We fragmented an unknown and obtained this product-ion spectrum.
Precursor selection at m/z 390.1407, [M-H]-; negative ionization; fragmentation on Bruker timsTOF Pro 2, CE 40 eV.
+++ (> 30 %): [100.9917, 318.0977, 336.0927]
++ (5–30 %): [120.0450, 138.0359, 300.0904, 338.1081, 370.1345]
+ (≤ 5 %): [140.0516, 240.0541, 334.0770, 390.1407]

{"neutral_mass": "391.1474", "precursor_ion": "C17H23ClF2N3O3-", "fragments": "370.1345 C17H22ClFN3O3-, 338.1081 C16H18ClFN3O2-, 240.0541 C10H11ClN3O2-, 138.0359 C7H5FNO-, 120.0450 C7H6NO-, 100.9917 C3H2ClN2-", "neutral_losses": "FH (hydrogen fluoride) to 370.1345", "formula": "C17H24ClF2N3O3", "smiles": "COC1(C(=O)NC2CC(Cn3cc(Cl)cn3)CC2O)CCC(F)(F)CC1"}
